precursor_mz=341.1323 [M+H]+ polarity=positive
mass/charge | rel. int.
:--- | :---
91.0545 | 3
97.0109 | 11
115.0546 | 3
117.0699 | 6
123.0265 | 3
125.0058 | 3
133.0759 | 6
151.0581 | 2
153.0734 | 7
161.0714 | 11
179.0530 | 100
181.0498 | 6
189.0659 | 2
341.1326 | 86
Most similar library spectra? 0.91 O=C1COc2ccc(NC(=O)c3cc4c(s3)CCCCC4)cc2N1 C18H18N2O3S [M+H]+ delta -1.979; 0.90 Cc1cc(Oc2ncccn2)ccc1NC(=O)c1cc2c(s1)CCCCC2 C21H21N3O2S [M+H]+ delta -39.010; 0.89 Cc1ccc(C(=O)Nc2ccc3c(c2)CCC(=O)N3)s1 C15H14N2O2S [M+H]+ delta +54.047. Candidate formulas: C19H20N2O2S (+1.4 ppm), C13H22F2N2O4S (-5.3 ppm), C14H26FO4PS (-6.8 ppm), C11H19ClF2N6O2 (+7.1 ppm), C14H18F2N6S (-9.3 ppm); 71 CHNOPSFCl formulas within 10 ppm. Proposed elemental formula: C19H20N2O2S. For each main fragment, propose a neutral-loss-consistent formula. 179.0530 C10H11OS+; 161.0714 C9H9N2O+; 153.0734 C9H13S+; 133.0759 C8H9N2+; 115.0546 C9H7+; 97.0109 C5H5S+; 91.0545 C7H7+. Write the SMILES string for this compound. O=C1CCc2cc(NC(=O)c3cc4c(s3)CCCCC4)ccc2N1. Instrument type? Bruker timsTOF Pro 2. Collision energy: stepped 20/40/60 eV. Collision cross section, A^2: 190.1.
